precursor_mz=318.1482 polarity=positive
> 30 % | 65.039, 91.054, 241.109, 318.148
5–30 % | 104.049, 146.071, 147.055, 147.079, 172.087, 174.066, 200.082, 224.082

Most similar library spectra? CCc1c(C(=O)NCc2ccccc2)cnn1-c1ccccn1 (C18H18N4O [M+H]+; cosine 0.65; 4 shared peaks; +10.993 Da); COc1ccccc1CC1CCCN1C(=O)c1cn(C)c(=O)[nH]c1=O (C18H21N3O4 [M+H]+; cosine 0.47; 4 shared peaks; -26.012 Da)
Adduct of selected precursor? [M]+
Theoretical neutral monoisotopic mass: 318.1481
Possible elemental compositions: C11H20ClFN8 (+1.3 ppm), C19H18N4O (+2.2 ppm), C9H16F2N10O (+3.4 ppm), C18H23ClN2O (-3.6 ppm), C11H22F4N4S (-4.3 ppm); 21 CHNOPSFCl formulas within 5 ppm
Best-fit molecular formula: C19H18N4O
double_bond_equivalents: 13
Molecular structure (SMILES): Cc1ccc2nc(-n3[nH]c(C)c(Cc4ccccc4)c3=O)[nH]c2c1
MS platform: Orbitrap ID-X, MSn scans merged into one pseudo-MS2
Energy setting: NCE 20/40/45/60 merged
